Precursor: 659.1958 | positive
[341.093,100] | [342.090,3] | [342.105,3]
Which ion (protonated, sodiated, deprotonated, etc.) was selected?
[2M+Na]+
What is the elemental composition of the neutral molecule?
C16H18N2O3S
Which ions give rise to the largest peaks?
341.093 C16H18N2NaO3S+
Instrument:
Bruker timsTOF Pro 2
Collision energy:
60 eV
CCS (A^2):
251.4
